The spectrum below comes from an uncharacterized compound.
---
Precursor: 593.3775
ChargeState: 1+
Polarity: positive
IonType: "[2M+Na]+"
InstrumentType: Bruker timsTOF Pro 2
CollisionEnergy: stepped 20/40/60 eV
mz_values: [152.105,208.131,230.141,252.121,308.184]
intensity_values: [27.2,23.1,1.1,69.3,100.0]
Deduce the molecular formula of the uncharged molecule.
C15H27NO4
Connectivity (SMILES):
COC1CN(C(=O)C(C)C(=O)OC(C)(C)C)CCC1C
